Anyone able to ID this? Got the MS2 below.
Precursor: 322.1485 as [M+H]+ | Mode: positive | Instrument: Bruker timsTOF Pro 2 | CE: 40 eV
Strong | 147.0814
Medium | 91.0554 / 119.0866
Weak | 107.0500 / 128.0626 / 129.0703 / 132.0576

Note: [M+H]+ assumed; M = 322.1485 - 1.0073 = 321.1412 Da.
The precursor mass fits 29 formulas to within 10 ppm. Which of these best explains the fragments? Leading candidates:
C17H21ClFN3 +1.3 ppm, 100%
C15H17F2N5O +3.4 ppm, 100%
C17H23NO3S +4.2 ppm, 100%
C14H19N5O4 -7.7 ppm, 100%
Fragment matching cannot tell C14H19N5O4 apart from C17H23NO3S; the correct formula is C17H23NO3S (+4.2 ppm, RDBE 7).
Consistent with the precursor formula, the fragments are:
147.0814 C10H11O+, loss of C7H13NO2S
132.0576 C9H8O+, loss of C8H16NO2S
128.0626 C10H8+, loss of C7H16NO3S
119.0866 C9H11+, loss of C8H13NO3S
107.0500 C7H7O+, loss of C10H17NO2S; hydroxybenzyl
91.0554 C7H7+, loss of C10H17NO3S; benzyl/tropylium
Suggested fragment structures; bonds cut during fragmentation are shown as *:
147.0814 *CCc1ccc2c(c1)CCO2
132.0576 *Cc1ccc2c(c1)CCO2
The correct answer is 3-{cyclopropyl[2-(2,3-dihydro-1-benzofuran-5-yl)ethyl]amino}-1lambda6-thiolane-1,1-dione, C17H23NO3S, SMILES O=S1(=O)CCC(N(CCc2ccc3c(c2)CCO3)C2CC2)C1.
